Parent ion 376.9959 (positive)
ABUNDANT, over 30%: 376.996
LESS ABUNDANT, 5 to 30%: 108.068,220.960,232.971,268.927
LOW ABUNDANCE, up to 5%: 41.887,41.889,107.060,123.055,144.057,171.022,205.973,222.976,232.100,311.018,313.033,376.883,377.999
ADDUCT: [M+H]+
NEUTRAL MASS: 375.9881
FORMULA: C16H13BrN2O2S
FRAGMENTS: 268.927 C10H6BrO2S+; 171.022 C6H7N2O2S+; 108.068 C6H8N2+
GROUPS: sulfonamide; benzene ring; pyridine; aryl bromide
SMILES: Cc1cccc(NS(=O)(=O)c2ccc(Br)c3ccccc23)n1
INSTRUMENT: Orbitrap ID-X
COLLISION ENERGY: NCE 20
